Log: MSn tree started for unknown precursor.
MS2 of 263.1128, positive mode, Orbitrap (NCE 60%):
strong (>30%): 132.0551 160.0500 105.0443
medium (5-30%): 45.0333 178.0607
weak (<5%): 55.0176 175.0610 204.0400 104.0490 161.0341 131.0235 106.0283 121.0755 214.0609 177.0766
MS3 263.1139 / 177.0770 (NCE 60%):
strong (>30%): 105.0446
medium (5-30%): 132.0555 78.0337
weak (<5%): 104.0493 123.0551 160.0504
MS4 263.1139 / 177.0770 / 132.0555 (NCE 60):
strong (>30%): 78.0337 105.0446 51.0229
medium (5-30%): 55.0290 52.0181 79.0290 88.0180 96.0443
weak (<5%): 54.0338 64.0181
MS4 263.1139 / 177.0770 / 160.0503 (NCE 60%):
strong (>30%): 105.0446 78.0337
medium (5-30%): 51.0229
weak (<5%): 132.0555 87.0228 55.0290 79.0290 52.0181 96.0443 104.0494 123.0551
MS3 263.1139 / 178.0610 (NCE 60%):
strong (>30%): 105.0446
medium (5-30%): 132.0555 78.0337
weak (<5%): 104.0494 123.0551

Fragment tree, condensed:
C12H15N4O3+, minus C4H6O2 gives C8H9N4O+, minus CH3NO gives C7H6N3+
C12H15N4O3+, minus C4H6O2 gives C8H9N4O+, minus H3N gives C8H6N3O+
ADDUCT: [M+H]+
FORMULA: C12H14N4O3
SMILES: C(COC)C(=O)Nc1ccc2[nH]nc(C(N)=O)c2c1
